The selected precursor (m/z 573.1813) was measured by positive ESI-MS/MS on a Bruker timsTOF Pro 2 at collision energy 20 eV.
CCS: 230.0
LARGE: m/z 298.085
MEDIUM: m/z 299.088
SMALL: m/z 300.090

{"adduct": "[2M+Na]+", "formula": "C15H14FNO3", "precursor_ion": "C30H28F2N2NaO6+", "fragments": "298.085 C15H14FNNaO3+", "rdbe": "9"}
